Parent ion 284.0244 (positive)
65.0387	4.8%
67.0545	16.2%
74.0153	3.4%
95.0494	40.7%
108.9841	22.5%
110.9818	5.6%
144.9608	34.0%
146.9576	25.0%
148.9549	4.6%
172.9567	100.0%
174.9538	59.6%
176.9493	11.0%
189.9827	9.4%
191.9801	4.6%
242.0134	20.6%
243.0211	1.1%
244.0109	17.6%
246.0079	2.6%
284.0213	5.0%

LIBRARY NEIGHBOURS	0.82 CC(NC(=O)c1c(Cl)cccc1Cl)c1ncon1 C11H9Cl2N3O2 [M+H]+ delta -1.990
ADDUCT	[M+H-CH3OH]+
CANDIDATE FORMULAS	C6H14F4N3O3PS (+1.2 ppm), C14H15Cl2NO3 (+1.4 ppm), C6H13ClF3N3O6 (-3.7 ppm), C10H8ClF2N7O (-4.3 ppm), C8H10ClN9OS (+5.0 ppm); 70 CHNOPSFCl formulas within 10 ppm
FORMULA	C14H15Cl2NO3
FRAGMENTS	242.0134 C11H10Cl2NO+, 172.9567 C7H3Cl2O+, 144.9608 C6H3Cl2+, 108.9841 C6H2Cl+, 95.0494 C6H7O+
SMILES	COC(=O)CC(NC(=O)c1cccc(Cl)c1Cl)C1CC1
INSTRUMENT	Bruker timsTOF Pro 2
COLLISION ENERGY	stepped 20/40/60 eV
CCS	157.2
